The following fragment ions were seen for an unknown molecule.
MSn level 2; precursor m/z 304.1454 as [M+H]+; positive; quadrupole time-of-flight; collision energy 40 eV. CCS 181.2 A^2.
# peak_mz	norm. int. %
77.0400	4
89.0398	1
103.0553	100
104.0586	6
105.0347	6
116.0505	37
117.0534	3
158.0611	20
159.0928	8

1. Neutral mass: 303.1372
2. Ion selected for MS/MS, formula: C19H18N3O+
3. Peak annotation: 159.0928 C10H11N2+, 158.0611 C10H8NO+, 116.0505 C8H6N+, 103.0553 C8H7+, 77.0400 C6H5+
4. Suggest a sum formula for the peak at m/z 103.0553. C8H7+
5. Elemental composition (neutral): C19H17N3O
6. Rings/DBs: 13
7. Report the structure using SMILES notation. CN(Cc1ccc(C#N)cc1)Cc1ncc(-c2ccccc2)o1
